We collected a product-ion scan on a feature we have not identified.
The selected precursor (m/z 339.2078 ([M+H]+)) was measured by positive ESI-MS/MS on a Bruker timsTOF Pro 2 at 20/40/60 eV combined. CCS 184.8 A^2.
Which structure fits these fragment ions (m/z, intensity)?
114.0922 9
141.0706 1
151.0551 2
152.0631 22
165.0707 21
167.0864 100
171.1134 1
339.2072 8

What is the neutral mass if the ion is [M+H]+? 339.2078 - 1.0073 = 338.2005 Da.
Candidates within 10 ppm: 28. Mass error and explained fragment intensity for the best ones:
C12H28FN6O2P +2.9 ppm, 85%
C21H26N2O2 +3.2 ppm, 100%
C11H24F2N8O2 +4.4 ppm, 85%
C26H26 -8.7 ppm, 93%
m/z 114.0922 unexplained by C26H26; explained by C21H26N2O2 as C6H12NO+.
C21H26N2O2 was retained as the molecular formula: +3.2 ppm, RDBE 10, best fragment agreement.
Working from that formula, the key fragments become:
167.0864 C13H11+, loss of C8H16N2O2
165.0707 C13H9+, loss of C8H18N2O2
114.0922 C6H12NO+, loss of C15H15NO
Everything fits C1(O)CC(C)N(CC(=O)N(C)C(c2ccccc2)c2ccccc2)C1, a C21H26N2O2 molecule.
